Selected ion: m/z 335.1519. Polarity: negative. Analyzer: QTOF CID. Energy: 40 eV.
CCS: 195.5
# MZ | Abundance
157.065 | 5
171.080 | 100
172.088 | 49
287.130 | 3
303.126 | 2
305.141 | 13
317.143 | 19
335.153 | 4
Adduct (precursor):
[M-H]-
Neutral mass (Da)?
336.1586
Give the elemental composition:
C19H20N4O2
Top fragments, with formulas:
317.143 C19H17N4O-; 305.141 C18H17N4O-; 172.088 C10H10N3-
Annotated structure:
C(CO)(NC(=O)c1ccc(-c2n[nH]c(CC)n2)cc1)c1ccccc1
